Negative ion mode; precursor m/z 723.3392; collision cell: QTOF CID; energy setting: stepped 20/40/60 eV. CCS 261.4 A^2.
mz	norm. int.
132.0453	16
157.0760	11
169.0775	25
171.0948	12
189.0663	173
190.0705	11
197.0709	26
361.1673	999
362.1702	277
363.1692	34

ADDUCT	[2M-H]-
FORMULA	C21H22N4O2
SMILES	CNC(=O)c1cccc(NC(=O)Cn2c(C3CC3)nc3ccccc32)c1C
